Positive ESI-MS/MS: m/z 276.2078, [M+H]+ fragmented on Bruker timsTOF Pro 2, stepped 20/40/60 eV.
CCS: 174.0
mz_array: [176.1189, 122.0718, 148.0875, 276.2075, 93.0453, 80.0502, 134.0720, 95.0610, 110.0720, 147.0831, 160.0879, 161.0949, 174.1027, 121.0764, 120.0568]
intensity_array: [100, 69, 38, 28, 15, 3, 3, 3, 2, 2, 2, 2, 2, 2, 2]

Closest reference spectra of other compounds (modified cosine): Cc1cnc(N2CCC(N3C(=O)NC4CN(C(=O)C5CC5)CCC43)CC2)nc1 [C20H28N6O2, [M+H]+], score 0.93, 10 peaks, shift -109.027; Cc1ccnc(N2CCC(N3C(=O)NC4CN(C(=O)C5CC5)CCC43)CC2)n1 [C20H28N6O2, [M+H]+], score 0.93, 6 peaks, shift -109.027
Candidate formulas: C13H26FN3O2 (-1.4 ppm), C16H25N3O (+2.8 ppm), C14H30NO2P (-3.2 ppm), C15H30ClNO (-3.9 ppm), C13H29N3OS (-9.5 ppm); 6 CHNOPSFCl formulas within 10 ppm
Predicted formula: C16H25N3O
How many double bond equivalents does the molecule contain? 6
Structure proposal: C1CC(OCC2CCCC2)CCN1c1nccc(C)n1
